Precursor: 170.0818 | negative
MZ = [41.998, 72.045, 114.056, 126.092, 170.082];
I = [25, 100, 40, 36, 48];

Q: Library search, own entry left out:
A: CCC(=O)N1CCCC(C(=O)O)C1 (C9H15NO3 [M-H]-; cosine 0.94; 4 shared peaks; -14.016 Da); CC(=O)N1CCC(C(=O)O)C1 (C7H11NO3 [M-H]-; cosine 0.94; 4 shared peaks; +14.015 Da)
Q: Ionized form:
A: [M-H]-
Q: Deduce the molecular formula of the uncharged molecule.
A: C8H13NO3
Q: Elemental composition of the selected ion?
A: C8H12NO3-
Q: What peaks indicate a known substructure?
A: 41.998 = cyanate
Q: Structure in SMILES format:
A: CCC(=O)N1CCC(C(=O)O)C1
Q: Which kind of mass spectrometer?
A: Orbitrap ID-X, MSn scans merged into one pseudo-MS2
Q: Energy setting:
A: merged NCE 20/30/40/60
